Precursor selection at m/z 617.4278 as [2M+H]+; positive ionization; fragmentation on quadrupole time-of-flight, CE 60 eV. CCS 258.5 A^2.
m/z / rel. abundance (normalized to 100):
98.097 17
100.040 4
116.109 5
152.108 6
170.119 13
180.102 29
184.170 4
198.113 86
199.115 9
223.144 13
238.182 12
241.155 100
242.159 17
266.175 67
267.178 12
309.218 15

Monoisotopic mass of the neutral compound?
308.2100
Assigned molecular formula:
C17H28N2O3
Fragment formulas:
309.218 C17H29N2O3+; 266.175 C15H24NO3+; 241.155 C12H21N2O3+; 223.144 C12H19N2O2+; 198.113 C10H16NO3+; 180.102 C10H14NO2+; 170.119 C9H16NO2+; 98.097 C6H12N+
Predicted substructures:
amide; lactam; piperidine
Please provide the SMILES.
C1(C(=O)N2CCC(COC3CCCC3)CC2)CC(=O)N(C)C1
Known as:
4-{4-[(cyclopentyloxy)methyl]piperidine-1-carbonyl}-1-methylpyrrolidin-2-one
